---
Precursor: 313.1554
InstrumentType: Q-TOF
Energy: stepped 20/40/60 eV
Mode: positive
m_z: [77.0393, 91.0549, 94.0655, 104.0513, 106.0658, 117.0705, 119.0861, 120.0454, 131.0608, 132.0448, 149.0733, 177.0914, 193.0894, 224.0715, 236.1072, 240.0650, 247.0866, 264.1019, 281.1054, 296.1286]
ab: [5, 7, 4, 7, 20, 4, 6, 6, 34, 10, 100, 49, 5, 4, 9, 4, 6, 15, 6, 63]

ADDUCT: [M+H]+
NEUTRAL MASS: 312.1474
PRECURSOR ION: C18H21N2O3+
FRAGMENTS: 296.1286 C18H18NO3+; 264.1019 C17H14NO2+; 236.1072 C16H14NO+; 177.0914 C11H13O2+; 149.0733 C8H9N2O+; 132.0448 C8H6NO+; 131.0608 C8H7N2+; 106.0658 C7H8N+
NEUTRAL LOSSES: H3N (ammonia) to 296.1286
DIAGNOSTIC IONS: 91.0549 = benzyl/tropylium
FORMULA: C18H20N2O3
RDBE: 10
GROUPS: amide; methoxy; aniline nitrogen; benzene ring
SMILES: COc1cc(CNc2cccc(C(N)=O)c2)c2c(c1)CC(C)O2
